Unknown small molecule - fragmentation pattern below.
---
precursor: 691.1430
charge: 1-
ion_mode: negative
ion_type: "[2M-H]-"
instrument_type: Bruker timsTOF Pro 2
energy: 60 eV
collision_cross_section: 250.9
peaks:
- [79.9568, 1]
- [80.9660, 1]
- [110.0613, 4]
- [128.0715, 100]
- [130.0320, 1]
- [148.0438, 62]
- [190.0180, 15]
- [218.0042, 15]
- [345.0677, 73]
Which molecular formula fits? C14H19ClN2O4S. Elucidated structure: CN(Cc1cccc(Cl)c1)S(=O)(=O)N1CCC(C(=O)O)CC1.
